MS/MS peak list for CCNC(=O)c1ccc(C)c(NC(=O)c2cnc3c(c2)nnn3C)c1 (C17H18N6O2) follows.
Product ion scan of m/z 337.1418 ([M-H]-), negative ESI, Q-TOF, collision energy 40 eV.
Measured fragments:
#Ion m/z,RelativeIntensity,label
90.0231,97,
91.0306,53,
105.0464,21,
118.0168,24,
132.0453,84,C8H6NO-
203.0828,53,C11H11N2O2-
222.0664,27,
238.0981,27,
250.0986,21,
265.1104,206,
266.1151,297,
277.0821,29,
277.1103,80,
279.0894,348,C15H11N4O2-
293.1050,1000,
CCS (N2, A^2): 188.7
